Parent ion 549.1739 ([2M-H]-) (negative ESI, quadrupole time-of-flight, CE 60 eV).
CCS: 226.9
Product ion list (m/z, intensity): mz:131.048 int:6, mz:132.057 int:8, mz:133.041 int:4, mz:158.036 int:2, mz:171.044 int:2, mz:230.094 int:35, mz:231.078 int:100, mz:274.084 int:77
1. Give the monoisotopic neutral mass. 275.0906
2. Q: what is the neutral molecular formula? C13H13N3O4
3. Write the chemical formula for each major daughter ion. 274.084 C13H12N3O4-; 231.078 C12H11N2O3-; 230.094 C12H12N3O2-; 132.057 C7H6N3-; 131.048 C9H7O-
4. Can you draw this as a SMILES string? O=C(Nc1cccc(-c2noc(=O)[nH]2)c1)C1CCCO1
5. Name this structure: (2R)-N-[3-(5-oxo-4,5-dihydro-1,2,4-oxadiazol-3-yl)phenyl]oxolane-2-carboxamide
